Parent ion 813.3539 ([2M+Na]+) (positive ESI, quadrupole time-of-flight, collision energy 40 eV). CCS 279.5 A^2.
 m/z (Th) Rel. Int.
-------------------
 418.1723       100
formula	C20H24F3N3O2
